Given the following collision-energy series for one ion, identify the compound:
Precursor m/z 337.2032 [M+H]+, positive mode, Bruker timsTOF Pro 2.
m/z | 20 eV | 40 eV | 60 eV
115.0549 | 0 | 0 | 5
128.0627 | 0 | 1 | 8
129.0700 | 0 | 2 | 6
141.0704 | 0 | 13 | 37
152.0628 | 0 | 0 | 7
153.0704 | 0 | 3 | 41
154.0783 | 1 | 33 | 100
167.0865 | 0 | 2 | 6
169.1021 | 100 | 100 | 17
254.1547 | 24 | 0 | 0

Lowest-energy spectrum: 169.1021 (C13H13+) on top. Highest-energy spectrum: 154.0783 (C12H10+) on top.
1. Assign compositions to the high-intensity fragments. 254.1547 C17H20NO+, 169.1021 C13H13+, 154.0783 C12H10+, 153.0704 C12H9+, 141.0704 C11H9+
2. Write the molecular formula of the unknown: C20H24N4O
3. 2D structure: CCc1ccc2ccccc2c1CN1CCOCC1c1ncnn1C
4. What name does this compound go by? 4-[(2-ethylnaphthalen-1-yl)methyl]-3-(1-methyl-1H-1,2,4-triazol-5-yl)morpholine
